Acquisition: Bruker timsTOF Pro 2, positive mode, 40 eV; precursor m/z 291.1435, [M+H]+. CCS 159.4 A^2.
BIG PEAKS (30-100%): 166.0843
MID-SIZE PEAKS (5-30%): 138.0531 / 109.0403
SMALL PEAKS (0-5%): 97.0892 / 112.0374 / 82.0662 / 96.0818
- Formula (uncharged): C12H17F3N4O
- Propose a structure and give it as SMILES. CN1CC(NC(=O)c2cn(C)cn2)CCC1C(F)(F)F
